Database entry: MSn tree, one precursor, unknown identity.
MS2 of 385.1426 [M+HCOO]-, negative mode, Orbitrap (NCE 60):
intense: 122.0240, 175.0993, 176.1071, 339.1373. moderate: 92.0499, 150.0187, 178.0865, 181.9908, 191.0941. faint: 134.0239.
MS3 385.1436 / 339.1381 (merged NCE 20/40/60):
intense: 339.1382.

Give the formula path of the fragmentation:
C17H25N2O6S-, minus CH2O2 gives C16H23N2O4S-
FORMULA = C16H24N2O4S
SMILES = CC(C)(C)C(=O)Nc1ccc(S(=O)(=O)NCC2CCCO2)cc1
